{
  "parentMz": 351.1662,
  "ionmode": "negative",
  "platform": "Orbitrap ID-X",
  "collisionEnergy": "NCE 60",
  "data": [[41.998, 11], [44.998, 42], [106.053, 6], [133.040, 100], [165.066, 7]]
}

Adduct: [M+HCOO]-
Formula: C15H22N4O3
Groups: methoxy, secondary amine, urea, carbamate, benzene ring
Smiles: CNC1(CNC(=O)Nc2cccc(NC(=O)OC)c2)CCC1
